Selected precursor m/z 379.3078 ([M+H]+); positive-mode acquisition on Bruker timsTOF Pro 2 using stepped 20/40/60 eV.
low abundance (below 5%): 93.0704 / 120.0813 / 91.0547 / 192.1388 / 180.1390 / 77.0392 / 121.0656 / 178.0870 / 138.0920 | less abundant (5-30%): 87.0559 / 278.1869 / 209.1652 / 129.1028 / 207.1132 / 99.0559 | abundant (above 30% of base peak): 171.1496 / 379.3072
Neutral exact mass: 378.2995. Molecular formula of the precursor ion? C21H39N4O2+. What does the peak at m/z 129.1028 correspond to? C6H13N2O+. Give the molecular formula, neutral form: C21H38N4O2. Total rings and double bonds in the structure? 5. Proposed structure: CC(C)N(CCNC(=O)N1CCC2(CC1)CC2C(=O)N(C)C1CC1)C(C)C.
